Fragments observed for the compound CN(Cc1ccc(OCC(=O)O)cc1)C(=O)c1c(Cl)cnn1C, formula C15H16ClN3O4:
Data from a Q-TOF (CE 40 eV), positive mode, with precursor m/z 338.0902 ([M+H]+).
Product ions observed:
[77.039;2[C6H5+] 91.054;5[C7H7+] 107.049;100[C7H7O+] 117.022;5[C4H6ClN2+] 119.050;3[C8H7O+] 129.021;2 134.061;3[C8H8NO+] 143.001;31[C5H4ClN2O+] 165.055;92[C9H9O3+] 172.030;6 174.044;5[C6H9ClN3O+] 222.056;3]
